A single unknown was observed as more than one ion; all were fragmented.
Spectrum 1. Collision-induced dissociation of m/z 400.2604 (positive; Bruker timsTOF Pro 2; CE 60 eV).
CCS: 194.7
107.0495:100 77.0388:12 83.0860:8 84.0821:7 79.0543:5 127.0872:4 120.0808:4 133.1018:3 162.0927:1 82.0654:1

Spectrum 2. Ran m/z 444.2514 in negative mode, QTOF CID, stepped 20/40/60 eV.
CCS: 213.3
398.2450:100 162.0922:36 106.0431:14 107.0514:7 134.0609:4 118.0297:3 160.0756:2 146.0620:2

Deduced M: 399.2531 from 400.2604 as [M+H]+, 399.2532 from 444.2514 as [M+HCOO]-.
FORMULA: C23H33N3O3
FRAGMENTS: from the [M+H]+ precursor, 107.0495 C7H7O+; 84.0821 C5H10N+; 83.0860 C6H11+; 79.0543 C6H7+; 77.0388 C6H5+
SMILES: O=C(C1CCCCC1)N1CCC(NC(=O)N(Cc2cccc(O)c2)C2CC2)CC1
